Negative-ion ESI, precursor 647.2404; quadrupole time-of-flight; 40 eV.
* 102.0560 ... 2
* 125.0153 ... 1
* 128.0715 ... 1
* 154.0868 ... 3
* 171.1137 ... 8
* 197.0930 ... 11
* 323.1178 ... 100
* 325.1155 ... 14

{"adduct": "[2M-H]-", "neutral_mass": "324.1241", "formula": "C16H21ClN2O3", "smiles": "CCN(CC(=O)O)C1CC(NC(=O)Cc2ccccc2Cl)C1"}
